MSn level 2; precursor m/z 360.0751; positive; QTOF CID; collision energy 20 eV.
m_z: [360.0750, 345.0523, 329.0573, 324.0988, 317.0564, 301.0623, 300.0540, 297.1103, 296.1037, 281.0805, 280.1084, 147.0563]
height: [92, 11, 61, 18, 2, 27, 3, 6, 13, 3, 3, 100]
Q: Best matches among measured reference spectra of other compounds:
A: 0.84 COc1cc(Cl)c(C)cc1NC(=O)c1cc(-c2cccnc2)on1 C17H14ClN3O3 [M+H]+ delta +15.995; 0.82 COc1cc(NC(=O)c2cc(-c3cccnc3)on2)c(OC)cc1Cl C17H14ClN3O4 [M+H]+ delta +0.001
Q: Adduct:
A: [M+H]+
Q: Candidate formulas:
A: C17H14ClN3O4 (+1.5 ppm), C11H14F4N3O4P (+5.6 ppm), C10H19ClN3O7P (+8.1 ppm), C11H21NO8S2 (-8.5 ppm), C13H10FN9OS (-9.7 ppm); 119 CHNOPSFCl formulas within 10 ppm
Q: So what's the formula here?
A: C17H14ClN3O4
Q: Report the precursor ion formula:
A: C17H15ClN3O4+
Q: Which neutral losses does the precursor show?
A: ClH (hydrogen chloride) to 324.0988
Q: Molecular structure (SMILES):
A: N(C(=O)c1cc(-c2ccncc2)on1)c1cc(Cl)c(OC)cc1OC
